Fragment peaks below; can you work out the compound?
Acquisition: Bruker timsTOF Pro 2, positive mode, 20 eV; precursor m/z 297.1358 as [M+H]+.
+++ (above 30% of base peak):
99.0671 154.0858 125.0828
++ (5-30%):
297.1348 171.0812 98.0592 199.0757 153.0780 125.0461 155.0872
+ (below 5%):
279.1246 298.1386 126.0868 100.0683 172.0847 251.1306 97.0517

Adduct [M+H]+ -> M = 297.1358 - 1.0073 = 296.1285 Da
Candidates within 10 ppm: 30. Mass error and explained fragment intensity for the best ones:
C11H19F3N4S +0.9 ppm, 96%
C16H16N4O2 +4.0 ppm, 96%
C11H16F4N4O +8.4 ppm, 96%
Tied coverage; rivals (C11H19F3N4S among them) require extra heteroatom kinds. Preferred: C16H16N4O2, +4.0 ppm, RDBE 11.
The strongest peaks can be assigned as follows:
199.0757 C13H11O2+, loss of C3H6N4
171.0812 C12H11O+, loss of C4H6N4O
153.0780 C6H9N4O+, loss of C10H8O
125.0828 C5H9N4+, loss of C11H8O2
99.0671 C3H7N4+, loss of C13H10O2
Annotated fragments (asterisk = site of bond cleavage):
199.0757 *C(=O)C(C)Oc1cccc2ccccc12
171.0812 *C(C)Oc1cccc2ccccc12
153.0780 *C(C)C(=O)Nc1ncnn1C
99.0671 *Nc1ncnn1C
Final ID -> CC(Oc1cccc2ccccc12)C(=O)Nc1ncnn1C | C16H16N4O2
